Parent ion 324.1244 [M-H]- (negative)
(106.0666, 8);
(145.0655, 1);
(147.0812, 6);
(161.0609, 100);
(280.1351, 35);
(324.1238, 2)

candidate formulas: C11H21ClFN5O3 (-0.1 ppm), C19H19NO4 (+0.8 ppm), C14H20ClN5O2 (+3.5 ppm); 46 CHNOPSFCl formulas within 10 ppm
formula: C19H19NO4
neutral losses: CO2 (carbon dioxide) to 280.1351
groups: carboxylic acid; amide; benzene ring
smiles: c1cc(CC(=O)O)cc(NC(=O)C2COc3cc(C)c(C)cc32)c1
instrument: Bruker timsTOF Pro 2
collision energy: 20/40/60 eV combined
ccs: 184.0
